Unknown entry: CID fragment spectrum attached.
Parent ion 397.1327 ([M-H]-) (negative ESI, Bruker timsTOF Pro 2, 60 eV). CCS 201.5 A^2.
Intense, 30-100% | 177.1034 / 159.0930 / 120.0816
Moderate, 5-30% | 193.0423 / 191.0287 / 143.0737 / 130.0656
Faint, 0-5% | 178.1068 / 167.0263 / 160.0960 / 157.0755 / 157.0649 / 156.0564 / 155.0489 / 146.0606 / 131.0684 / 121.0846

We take [M-H]-, so the intact neutral weighs 397.1327 + 1.0073 = 398.1400 Da.
Accurate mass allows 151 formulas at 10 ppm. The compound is C22H23ClN2O3 (+0.6 ppm, 12 rings plus double bonds).
Consistent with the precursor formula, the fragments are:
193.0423 C11H10ClO-, loss of C11H12N2O2
177.1034 C10H13N2O-, loss of C12H9ClO2
159.0930 C10H11N2-, loss of C12H11ClO3
130.0656 C9H8N-, loss of C13H14ClNO3
120.0816 C8H10N-, loss of C14H12ClNO3
Substructure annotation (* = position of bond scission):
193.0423 *C1CC12CCOc1ccc(Cl)cc12
177.1034 *NCC(=O)Nc1c(C)cccc1C
120.0816 *Nc1c(C)cccc1C
With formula C22H23ClN2O3, the structure that explains the spectrum is N(C(=O)CNC(=O)C1CC12CCOc1ccc(Cl)cc12)c1c(C)cccc1C.
